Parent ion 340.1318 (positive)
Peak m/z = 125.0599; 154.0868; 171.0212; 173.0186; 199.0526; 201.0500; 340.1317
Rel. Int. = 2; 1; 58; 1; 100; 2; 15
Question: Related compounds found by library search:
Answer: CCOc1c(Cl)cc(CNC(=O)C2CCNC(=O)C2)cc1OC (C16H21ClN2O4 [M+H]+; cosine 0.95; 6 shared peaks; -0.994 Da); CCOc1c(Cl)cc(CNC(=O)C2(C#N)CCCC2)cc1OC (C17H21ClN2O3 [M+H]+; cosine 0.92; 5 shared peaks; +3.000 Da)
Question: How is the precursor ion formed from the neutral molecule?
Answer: [M+H]+
Question: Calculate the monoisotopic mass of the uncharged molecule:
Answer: 339.1237
Question: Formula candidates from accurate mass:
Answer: C17H22ClNO4 (+2.3 ppm), C16H17N7S (-6.2 ppm), C18H17N3O4 (+7.7 ppm), C13H18FN7OS (-9.5 ppm); 59 CHNOPSFCl formulas within 10 ppm
Question: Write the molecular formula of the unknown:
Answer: C17H22ClNO4
Question: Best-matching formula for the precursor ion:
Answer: C17H23ClNO4+
Question: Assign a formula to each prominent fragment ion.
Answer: 199.0526 C10H12ClO2+, 171.0212 C8H8ClO2+
Question: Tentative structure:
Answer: CCOc1c(Cl)cc(CNC(=O)C2CC23CCOC3)cc1OC
Question: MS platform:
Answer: Bruker timsTOF Pro 2
Question: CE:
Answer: 20 eV
Question: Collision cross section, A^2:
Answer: 187.0
